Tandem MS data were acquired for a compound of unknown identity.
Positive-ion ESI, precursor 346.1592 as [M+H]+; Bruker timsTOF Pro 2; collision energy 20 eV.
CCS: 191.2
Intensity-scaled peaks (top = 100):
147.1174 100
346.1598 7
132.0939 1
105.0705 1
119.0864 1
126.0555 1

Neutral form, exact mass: 345.1511. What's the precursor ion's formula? C18H24N3O2S+. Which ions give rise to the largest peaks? 147.1174 C11H15+. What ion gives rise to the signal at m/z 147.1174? C11H15+. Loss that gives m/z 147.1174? C7H9N3O2S. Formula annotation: C18H23N3O2S. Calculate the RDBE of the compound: 9. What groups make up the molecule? lactam, thioether, benzene ring. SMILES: CC(C)(C)c1ccc(CSc2nnc(CN3CCCC3=O)o2)cc1.
